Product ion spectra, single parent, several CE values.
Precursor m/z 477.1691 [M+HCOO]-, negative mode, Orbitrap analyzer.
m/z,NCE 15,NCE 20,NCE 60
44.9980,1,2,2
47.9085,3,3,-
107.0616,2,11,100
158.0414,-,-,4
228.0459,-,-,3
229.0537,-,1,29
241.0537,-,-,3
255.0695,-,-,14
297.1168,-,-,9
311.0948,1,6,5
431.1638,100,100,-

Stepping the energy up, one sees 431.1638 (C23H20FN6O2-) lose its lead to 107.0616 (C6H7N2-).
Question: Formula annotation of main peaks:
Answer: 431.1638 C23H20FN6O2-, 255.0695 C13H8FN4O-, 229.0537 C11H6FN4O-, 107.0616 C6H7N2-
Question: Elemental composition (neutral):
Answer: C23H21FN6O2
Question: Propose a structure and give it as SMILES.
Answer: c1(N2CCCC(C(=O)Nc3cccc(C)n3)C2)ncnc2onc(-c3ccc(F)cc3)c12
